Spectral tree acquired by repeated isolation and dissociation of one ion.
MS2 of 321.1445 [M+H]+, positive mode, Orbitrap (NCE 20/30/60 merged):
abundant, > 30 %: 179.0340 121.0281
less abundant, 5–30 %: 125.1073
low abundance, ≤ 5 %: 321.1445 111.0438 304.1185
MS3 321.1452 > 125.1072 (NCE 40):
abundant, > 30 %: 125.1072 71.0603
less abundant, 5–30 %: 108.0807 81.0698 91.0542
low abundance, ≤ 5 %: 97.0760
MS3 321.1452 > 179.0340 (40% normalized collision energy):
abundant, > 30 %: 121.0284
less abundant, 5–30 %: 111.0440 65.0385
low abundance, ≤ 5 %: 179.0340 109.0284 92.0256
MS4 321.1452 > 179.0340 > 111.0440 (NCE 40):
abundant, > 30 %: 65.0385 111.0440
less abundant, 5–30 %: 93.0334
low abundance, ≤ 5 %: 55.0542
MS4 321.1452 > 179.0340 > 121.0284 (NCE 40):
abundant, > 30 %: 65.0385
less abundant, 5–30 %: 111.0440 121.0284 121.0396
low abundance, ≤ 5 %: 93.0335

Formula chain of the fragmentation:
C16H21N2O5+ -(C9H8O5)-> C7H13N2+
C16H21N2O5+ -(C7H14N2O)-> C9H7O4+ -(C2H2O2)-> C7H5O2+
- Which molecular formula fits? C16H20N2O5
- Canonical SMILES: O=C(NC1CCCC(C(N)=O)C1)c1ccc(OCC(=O)O)cc1
